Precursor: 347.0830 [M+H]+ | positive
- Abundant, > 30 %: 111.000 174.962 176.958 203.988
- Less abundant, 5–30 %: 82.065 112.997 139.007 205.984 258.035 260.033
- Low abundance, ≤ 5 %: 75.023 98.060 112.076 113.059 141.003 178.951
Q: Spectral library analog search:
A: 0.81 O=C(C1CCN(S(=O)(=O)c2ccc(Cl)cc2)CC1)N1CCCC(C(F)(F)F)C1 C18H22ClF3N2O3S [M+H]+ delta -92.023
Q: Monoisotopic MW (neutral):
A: 346.0754
Q: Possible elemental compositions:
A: C14H19ClN2O4S (+0.9 ppm), C17H16Cl2N4 (+1.5 ppm), C15H15ClN6S (-2.9 ppm), C10H17F6O4P (-3.3 ppm), C7H15F5N4O4S (+6.7 ppm); 112 CHNOPSFCl formulas within 10 ppm
Q: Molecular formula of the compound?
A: C14H19ClN2O4S
Q: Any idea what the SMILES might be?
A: O=C(NCCO)C1CCN(S(=O)(=O)c2ccc(Cl)cc2)CC1
Q: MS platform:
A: Bruker timsTOF Pro 2
Q: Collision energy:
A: 40 eV
Q: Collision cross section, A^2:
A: 173.7
